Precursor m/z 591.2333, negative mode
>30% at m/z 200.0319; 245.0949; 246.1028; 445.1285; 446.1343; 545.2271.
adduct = [M+HCOO]-
formula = C30H29F3N6O
precursor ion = C31H30F3N6O3-
groups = amide, tertiary amine, benzene ring, piperazine, pyrazole, pyrimidine, trifluoromethyl
smiles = N1(C)CCN(Cc2cc(NC(=O)c3ccc(CC)c(C#Cc4cnc5ccnn5c4)c3)cc(C(F)(F)F)c2)CC1
instrument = Orbitrap ID-X
collision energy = 60% (normalized)
